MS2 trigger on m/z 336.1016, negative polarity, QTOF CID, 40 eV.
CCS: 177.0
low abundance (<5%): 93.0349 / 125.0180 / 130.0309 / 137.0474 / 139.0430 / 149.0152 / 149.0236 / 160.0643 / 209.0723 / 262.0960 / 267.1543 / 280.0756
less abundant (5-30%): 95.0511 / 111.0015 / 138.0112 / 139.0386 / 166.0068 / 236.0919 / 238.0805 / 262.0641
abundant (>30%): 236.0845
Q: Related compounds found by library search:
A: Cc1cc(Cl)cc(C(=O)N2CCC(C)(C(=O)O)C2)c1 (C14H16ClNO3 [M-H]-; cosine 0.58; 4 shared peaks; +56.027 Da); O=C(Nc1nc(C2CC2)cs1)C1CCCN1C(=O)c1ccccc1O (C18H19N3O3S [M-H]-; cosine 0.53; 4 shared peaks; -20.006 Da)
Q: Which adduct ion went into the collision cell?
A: [M-H]-
Q: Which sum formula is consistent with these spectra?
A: C17H20ClNO4
Q: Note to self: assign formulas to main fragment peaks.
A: 262.0641 C14H13ClNO2-, 236.0845 C13H15ClNO-, 139.0386 C7H7O3-, 138.0112 C7H5ClN-, 95.0511 C6H7O-
Q: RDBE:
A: 8
Q: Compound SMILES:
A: O=C(O)CC1(CC(=O)N2CCC(O)C2c2ccc(Cl)cc2)CC1
